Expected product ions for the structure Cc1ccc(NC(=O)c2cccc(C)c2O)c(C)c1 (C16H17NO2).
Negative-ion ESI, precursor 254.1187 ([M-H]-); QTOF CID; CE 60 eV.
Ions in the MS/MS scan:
77.038 25
105.035 24
106.043 380
107.051 999
120.082 223
121.066 39
Collision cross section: 161.9
